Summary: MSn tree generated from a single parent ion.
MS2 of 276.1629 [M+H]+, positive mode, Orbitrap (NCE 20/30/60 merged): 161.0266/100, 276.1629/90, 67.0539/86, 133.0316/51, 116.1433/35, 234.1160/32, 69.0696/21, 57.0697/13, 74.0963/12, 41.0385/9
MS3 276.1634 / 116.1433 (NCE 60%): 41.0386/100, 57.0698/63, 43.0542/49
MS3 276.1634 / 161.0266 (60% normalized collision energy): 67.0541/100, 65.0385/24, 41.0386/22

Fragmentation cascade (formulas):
C13H26NO3S+, minus C6H8O3S gives C7H18N+
C13H26NO3S+, minus C7H17N gives C6H9O3S+
Based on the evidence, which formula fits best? C13H25NO3S. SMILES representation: CC(C)CN(C(=O)C1CCS(=O)(=O)CC1)C(C)C.
